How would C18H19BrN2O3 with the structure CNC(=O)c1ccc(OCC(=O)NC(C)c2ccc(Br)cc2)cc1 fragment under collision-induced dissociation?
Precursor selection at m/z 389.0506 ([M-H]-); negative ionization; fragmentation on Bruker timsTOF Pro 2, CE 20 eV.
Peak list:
DOMINANT, >30%: [150.0562 [C8H8NO2-], 331.0459 [C16H16BrN2O-], 389.0503 [C18H18BrN2O3-]]
INTERMEDIATE, 5-30%: [238.9704 [C10H8BrO2-], 329.0282 [C16H14BrN2O-]]
MINOR, <5%: [359.0407 [C17H16BrN2O2-]]
